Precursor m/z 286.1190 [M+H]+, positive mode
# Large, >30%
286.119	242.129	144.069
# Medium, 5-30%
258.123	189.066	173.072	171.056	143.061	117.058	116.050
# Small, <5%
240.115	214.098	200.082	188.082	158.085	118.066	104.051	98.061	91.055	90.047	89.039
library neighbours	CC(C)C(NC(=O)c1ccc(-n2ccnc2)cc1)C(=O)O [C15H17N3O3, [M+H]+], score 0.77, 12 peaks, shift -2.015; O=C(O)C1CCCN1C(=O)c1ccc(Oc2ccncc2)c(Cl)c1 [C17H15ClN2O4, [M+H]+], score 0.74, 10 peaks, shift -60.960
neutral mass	285.1113
formula	C15H15N3O3
precursor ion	C15H16N3O3+
fragments	242.129 C14H16N3O+; 144.069 C9H8N2+; 143.061 C9H7N2+
neutral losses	CO2 (carbon dioxide) to 242.129
smiles	O=C(O)C1CCCN1C(=O)c1ccc(-n2ccnc2)cc1
name	(2R)-1-[4-(1H-imidazol-1-yl)benzoyl]pyrrolidine-2-carboxylic acid
instrument	Bruker timsTOF Pro 2
collision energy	stepped 20/40/60 eV
ccs	175.5
